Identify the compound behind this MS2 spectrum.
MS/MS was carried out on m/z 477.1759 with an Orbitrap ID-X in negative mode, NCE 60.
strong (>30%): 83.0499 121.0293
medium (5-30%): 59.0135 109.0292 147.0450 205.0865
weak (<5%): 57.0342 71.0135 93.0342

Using [M-H]-, the arithmetic 477.1759 + 1.0073 gives 478.1832 Da for M.
Accurate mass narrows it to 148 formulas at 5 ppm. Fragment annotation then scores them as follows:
C19H31ClN4O8 +0.3 ppm, 100%
C18H31N4O9P +0.7 ppm, 100%
C21H22N10O4 +1.3 ppm, 100%
C24H30O10 -1.5 ppm, 100%
Result: C24H30O10 (-1.5 ppm, RDBE 10). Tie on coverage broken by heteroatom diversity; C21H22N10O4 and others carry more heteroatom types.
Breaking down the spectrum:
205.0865 C12H13O3-, loss of C12H16O7
147.0450 C9H7O2-, loss of C15H22O8
121.0293 C7H5O2-, loss of C17H24O8
109.0292 C6H5O2-, loss of C18H24O8
83.0499 C5H7O-, loss of C19H22O9
NP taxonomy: Shikimates and Phenylpropanoids; Diarylheptanoids; Linear diarylheptanoids
Known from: Alnus hirsuta, Alnus japonica, Alnus serrulatoides and others
So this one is Oregonin, C24H30O10, with SMILES O=C(CCc1ccc(O)c(O)c1)CC(CCc1ccc(O)c(O)c1)OC1OCC(O)C(O)C1O.
